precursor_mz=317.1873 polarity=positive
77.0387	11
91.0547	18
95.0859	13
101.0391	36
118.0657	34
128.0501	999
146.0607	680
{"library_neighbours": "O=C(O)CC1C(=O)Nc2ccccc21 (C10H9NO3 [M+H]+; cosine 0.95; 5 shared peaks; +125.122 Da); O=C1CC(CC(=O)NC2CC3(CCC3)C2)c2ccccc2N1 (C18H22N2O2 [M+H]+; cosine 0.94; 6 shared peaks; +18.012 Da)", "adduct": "[M+H]+", "formula": "C18H24N2O3", "fragments": "146.0607 C9H8NO+, 128.0501 C9H6N+, 118.0657 C8H8N+, 101.0391 C8H5+", "smiles": "C(C)C1(NC(=O)CC2CC(=O)Nc3ccccc32)CCOCC1", "name": "N-(4-ethyloxan-4-yl)-2-(2-oxo-1,2,3,4-tetrahydroquinolin-4-yl)acetamide", "instrument": "Bruker timsTOF Pro 2", "collision_energy": "60 eV", "ccs": "171.3"}
